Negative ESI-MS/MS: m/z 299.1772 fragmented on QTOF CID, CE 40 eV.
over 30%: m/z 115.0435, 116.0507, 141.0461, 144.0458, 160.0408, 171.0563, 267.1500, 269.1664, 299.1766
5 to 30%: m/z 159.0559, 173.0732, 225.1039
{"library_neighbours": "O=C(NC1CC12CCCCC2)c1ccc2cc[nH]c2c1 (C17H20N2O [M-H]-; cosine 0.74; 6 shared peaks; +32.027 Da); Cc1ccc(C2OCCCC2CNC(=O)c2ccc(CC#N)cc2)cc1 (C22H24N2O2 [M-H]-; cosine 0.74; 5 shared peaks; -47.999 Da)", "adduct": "[M-H]-", "neutral_mass": "300.1838", "formula": "C18H24N2O2", "fragments": "171.0563 C10H7N2O-; 144.0458 C9H6NO-; 141.0461 C9H5N2-; 116.0507 C8H6N-; 115.0435 C8H5N-", "smiles": "CC(C)CC1(CO)CCCN1C(=O)c1ccc2cc[nH]c2c1"}
